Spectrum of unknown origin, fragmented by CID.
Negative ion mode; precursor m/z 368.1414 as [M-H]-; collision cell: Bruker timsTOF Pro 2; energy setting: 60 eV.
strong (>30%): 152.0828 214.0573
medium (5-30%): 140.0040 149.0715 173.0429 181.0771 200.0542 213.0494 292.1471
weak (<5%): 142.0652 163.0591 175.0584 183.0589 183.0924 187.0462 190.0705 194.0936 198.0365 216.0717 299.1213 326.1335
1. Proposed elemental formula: C20H23N3O2S
2. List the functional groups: amide; benzene ring; piperidine; thiazole
3. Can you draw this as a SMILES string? c1sc(NC(=O)C2CCCCN2C(C)=O)nc1-c1ccc2c(c1)CCC2
